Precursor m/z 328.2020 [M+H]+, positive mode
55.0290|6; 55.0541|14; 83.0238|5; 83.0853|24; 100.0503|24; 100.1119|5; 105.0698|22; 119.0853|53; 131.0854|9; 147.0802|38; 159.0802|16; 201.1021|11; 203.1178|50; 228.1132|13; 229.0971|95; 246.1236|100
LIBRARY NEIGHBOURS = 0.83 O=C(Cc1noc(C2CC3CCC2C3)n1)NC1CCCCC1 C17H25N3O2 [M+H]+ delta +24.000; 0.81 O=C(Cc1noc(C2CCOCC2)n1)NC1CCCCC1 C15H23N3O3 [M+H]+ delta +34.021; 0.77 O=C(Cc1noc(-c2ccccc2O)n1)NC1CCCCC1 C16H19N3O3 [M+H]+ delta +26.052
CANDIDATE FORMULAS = C19H25N3O2 (+0.1 ppm), C13H31Cl2N5 (-2.8 ppm), C12H22FN9O (+4.9 ppm); 14 CHNOPSFCl formulas within 5 ppm
FORMULA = C19H25N3O2
PRECURSOR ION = C19H26N3O2+
SMILES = Cc1cccc(CCc2nc(CC(=O)NC3CCCCC3)no2)c1
INSTRUMENT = Orbitrap ID-X
COLLISION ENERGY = NCE 30%
